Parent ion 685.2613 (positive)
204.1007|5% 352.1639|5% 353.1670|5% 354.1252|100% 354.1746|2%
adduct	[2M+Na]+
formula	C17H21N3O2S
groups	amide, benzene ring, thiazole
smiles	O=C(CC1CCCCC1)NCC(=O)Nc1nc2ccccc2s1
instrument	Bruker timsTOF Pro 2
collision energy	40 eV
ccs	258.2
